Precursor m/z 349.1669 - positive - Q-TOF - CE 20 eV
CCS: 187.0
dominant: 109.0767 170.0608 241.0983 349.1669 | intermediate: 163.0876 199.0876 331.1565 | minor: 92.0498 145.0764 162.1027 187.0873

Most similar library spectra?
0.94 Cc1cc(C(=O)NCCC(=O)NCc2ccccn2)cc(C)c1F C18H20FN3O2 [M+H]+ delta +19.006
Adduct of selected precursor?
[M+H]+
Formula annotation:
C20H20N4O2
Peak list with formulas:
331.1565 C20H19N4O+; 241.0983 C14H13N2O2+; 170.0608 C11H8NO+; 163.0876 C9H11N2O+; 109.0767 C6H9N2+
Which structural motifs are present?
amide, benzene ring, pyridine
Name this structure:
3-[(2-methylquinolin-6-yl)formamido]-N-[(pyridin-2-yl)methyl]propanamide
Annotated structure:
Cc1ccc2cc(C(=O)NCCC(=O)NCc3ccccn3)ccc2n1
